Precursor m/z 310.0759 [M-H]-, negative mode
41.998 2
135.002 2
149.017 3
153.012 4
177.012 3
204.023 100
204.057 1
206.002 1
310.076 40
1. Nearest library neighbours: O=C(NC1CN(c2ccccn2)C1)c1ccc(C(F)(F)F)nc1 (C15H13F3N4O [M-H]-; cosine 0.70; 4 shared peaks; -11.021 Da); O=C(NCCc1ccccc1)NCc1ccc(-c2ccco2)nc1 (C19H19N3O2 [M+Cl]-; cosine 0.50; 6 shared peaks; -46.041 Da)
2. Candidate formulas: C8H16F3NO8 (+1.2 ppm), C15H13N5OS (-2.9 ppm), C8H15F5N3O2P (+3.1 ppm); 28 CHNOPSFCl formulas within 5 ppm
3. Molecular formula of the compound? C15H13N5OS
4. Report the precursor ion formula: C15H12N5OS-
5. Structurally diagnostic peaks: 41.998 = cyanate
6. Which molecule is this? N-[1-(pyridin-2-yl)azetidin-3-yl]-2,1,3-benzothiadiazole-5-carboxamide
7. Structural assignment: O=C(NC1CN(c2ccccn2)C1)c1ccc2nsnc2c1
8. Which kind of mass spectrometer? Orbitrap ID-X
9. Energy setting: NCE 20
